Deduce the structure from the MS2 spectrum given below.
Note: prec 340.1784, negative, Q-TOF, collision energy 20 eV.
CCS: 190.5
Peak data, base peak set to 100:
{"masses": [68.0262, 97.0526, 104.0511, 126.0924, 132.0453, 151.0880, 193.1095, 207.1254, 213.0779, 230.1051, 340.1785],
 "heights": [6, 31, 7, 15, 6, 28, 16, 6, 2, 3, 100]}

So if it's [M-H]-, the molecule itself is 340.1784 + 1.0073 = 341.1857 Da.
Against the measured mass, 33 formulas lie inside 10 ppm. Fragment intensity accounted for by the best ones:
C18H23N5O2 +1.5 ppm, 100%
C13H24ClN9 +4.0 ppm, 100%
C16H22F3N5 +8.6 ppm, 100%
Product-ion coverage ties C18H23N5O2 with C13H24ClN9; formula assigned as C18H23N5O2 (+1.5 ppm, RDBE 10).
What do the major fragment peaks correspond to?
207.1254 C10H15N4O-, loss of C8H7NO
193.1095 C9H13N4O-, loss of C9H9NO
132.0453 C8H6NO-, loss of C10H16N4O
126.0924 C7H12NO-, loss of C11H10N4O
104.0511 C7H6N-, loss of C11H16N4O2
97.0526 C3H5N4-, loss of C15H17NO2
68.0262 C2H2N3-, loss of C16H20N2O2
Explained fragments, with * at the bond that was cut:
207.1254 *Cn1cnc(NC(=O)CC(C)C2CC2)n1
193.1095 *n1cnc(NC(=O)CC(C)C2CC2)n1
132.0453 *C(=O)NCc1ccccc1
126.0924 *NC(=O)CC(C)C1CC1
The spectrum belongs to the C18H23N5O2 compound CC(CC(=O)Nc1ncn(CC(=O)NCc2ccccc2)n1)C1CC1.
